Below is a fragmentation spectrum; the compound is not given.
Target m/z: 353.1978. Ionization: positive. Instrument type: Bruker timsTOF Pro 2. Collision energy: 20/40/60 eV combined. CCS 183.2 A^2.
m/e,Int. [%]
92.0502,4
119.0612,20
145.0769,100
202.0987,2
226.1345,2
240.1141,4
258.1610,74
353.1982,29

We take [M+H]+, so the intact neutral weighs 353.1978 - 1.0073 = 352.1905 Da.
Accurate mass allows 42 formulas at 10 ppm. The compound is C20H24N4O2 (+1.7 ppm, 11 rings plus double bonds).
Fragment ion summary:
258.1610 C15H20N3O+, loss of C5H5NO
240.1141 C14H14N3O+, loss of C6H11NO
145.0769 C9H9N2+, loss of C11H16N2O2
119.0612 C7H7N2+, loss of C13H18N2O2
92.0502 C6H6N+, loss of C14H19N3O2
Substructures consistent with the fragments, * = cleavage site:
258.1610 *CC1CC(OC)CN1Cc1cn2cc(C)ccc2n1
145.0769 *Cc1cn2cc(C)ccc2n1
119.0612 *c1ccc2nc(*)cn2c1
Our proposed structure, COC1CC(COc2cccnc2)N(Cc2cn3cc(C)ccc3n2)C1, matches the formula C20H24N4O2.
